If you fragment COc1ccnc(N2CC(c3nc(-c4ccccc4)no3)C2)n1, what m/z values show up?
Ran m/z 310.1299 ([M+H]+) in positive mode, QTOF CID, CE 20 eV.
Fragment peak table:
BIG PEAKS (30-100%): 138.0666 310.1304
MID-SIZE PEAKS (5-30%): 173.0710 192.0769
SMALL PEAKS (0-5%): 164.0820
